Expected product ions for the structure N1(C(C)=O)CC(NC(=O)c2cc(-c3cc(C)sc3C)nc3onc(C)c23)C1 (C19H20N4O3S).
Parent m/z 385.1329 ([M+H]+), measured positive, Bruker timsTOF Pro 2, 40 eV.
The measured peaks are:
# ProductMz, RelativeIntensity, label
176.0464, 75, C8H6N3O2+
186.0377, 34, 
200.0479, 32, 
202.0326, 31, 
243.0586, 35, C13H11N2OS+
257.0376, 81, C13H9N2O2S+
270.0705, 36, C14H12N3OS+
271.0538, 53, C14H11N2O2S+
287.0835, 34, 
288.0807, 100, C14H14N3O2S+
312.0800, 58, C16H14N3O2S+
326.0959, 35, C17H16N3O2S+
Collision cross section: 197.0
